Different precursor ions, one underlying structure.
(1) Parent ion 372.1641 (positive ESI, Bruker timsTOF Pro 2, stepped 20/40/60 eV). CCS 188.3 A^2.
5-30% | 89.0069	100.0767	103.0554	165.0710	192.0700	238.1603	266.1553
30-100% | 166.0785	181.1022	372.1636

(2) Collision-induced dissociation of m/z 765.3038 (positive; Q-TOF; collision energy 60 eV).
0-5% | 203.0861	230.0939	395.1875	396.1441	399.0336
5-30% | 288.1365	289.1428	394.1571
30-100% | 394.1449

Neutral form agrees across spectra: 371.1568 from 372.1641 as [M+H]+; 371.1573 from 765.3038 as [2M+Na]+.
Composition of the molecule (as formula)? C21H25NO3S. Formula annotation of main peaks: from the [M+H]+ precursor, 238.1603 C17H20N+, 181.1022 C14H13+, 166.0785 C13H10+, 165.0710 C13H9+, 103.0554 C8H7+. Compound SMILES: CC(C)(C(=O)NCC(c1ccccc1)c1ccccc1)S(=O)(=O)C1CC1.
